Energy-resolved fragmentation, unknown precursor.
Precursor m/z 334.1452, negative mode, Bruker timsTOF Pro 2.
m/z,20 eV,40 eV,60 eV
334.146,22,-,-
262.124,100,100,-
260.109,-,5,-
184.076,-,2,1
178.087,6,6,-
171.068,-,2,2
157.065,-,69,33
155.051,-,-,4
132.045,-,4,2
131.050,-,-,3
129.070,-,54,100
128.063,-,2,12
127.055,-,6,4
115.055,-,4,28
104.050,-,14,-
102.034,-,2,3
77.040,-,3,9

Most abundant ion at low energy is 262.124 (C18H16NO-); at high energy it is 129.070 (C10H9-).
- Adduct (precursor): [M-H]-
- What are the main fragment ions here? 262.124 C18H16NO-; 157.065 C11H9O-; 129.070 C10H9-; 128.063 C10H8-; 115.055 C9H7-; 104.050 C7H6N-
- Proposed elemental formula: C21H21NO3
- Structure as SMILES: O=C(O)CCN(Cc1ccccc1)C(=O)C1C2Cc3ccccc3C21
